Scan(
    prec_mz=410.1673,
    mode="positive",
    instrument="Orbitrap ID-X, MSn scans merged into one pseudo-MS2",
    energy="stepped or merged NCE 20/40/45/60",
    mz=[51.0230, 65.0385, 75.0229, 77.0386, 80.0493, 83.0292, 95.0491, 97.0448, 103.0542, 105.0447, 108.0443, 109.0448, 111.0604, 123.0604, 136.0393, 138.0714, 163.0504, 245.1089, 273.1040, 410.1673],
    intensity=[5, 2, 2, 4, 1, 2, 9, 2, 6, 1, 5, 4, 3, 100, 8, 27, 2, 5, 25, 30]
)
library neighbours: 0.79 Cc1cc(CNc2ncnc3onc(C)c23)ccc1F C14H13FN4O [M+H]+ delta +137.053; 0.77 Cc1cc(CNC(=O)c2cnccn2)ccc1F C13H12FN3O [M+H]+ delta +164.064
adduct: [M+H]+
formula: C23H21F2N3O2
fragments: 273.1040 C15H14FN2O2+; 138.0714 C8H9FN+; 136.0393 C7H6NO2+; 123.0604 C8H8F+; 103.0542 C8H7+
diagnostic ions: 109.0448 = fluorobenzyl; 77.0386 = phenyl
smiles: Cc1cc(CNC(=O)c2cncc(C(=O)NCc3ccc(F)c(C)c3)c2)ccc1F
